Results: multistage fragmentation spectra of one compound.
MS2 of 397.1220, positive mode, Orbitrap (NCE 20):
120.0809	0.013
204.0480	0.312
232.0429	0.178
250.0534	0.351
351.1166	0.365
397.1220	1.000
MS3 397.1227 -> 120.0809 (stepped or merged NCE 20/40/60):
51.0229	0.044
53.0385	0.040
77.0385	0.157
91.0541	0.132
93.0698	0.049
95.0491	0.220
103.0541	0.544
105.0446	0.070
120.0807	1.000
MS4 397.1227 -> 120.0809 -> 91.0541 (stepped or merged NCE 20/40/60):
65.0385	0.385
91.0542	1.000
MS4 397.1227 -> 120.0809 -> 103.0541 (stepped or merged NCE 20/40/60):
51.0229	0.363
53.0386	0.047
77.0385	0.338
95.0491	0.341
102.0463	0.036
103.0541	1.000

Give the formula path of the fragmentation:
C21H21N2O4S+ -(C13H11NO4S)-> C8H10N+ -(CH3N)-> C7H7+
C21H21N2O4S+ -(C13H11NO4S)-> C8H10N+ -(H3N)-> C8H7+
adduct: [M+H]+
formula: C21H20N2O4S
smiles: O=C(Cc1csc(-c2ccccc2OC)n1)NC(Cc1ccccc1)C(=O)O
